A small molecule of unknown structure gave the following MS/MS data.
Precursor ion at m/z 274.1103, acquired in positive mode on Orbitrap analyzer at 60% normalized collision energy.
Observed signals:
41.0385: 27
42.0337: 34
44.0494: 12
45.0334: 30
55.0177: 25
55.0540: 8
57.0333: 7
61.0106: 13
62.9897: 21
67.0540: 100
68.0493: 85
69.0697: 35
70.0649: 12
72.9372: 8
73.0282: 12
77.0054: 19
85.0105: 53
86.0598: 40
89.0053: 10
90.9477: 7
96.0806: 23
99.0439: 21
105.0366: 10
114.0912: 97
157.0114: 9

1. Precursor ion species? [M+H]+
2. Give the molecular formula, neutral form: C12H19NO4S
3. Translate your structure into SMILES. O=C(C1CCCCS1(=O)=O)N1CCOCC12CC2
